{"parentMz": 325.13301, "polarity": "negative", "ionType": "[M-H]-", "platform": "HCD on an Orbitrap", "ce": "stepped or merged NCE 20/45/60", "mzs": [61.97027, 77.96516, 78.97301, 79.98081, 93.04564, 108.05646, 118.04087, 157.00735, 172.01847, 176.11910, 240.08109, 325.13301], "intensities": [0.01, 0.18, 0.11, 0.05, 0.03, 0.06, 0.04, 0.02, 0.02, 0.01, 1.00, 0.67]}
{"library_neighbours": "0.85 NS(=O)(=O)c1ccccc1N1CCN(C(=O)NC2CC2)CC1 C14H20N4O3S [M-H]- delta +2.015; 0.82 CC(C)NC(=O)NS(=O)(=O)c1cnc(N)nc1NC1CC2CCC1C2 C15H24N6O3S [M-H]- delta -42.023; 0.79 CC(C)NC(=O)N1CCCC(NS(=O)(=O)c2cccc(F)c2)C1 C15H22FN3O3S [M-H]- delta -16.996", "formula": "C14H22N4O3S", "fragments": "240.08109 C10H14N3O2S-; 79.98081 H2NO2S-; 78.97301 HNO2S-; 77.96516 NO2S-", "smiles": "c1nccc(N2CCCCC2)c1S(=O)(=O)NC(=O)NC(C)C"}
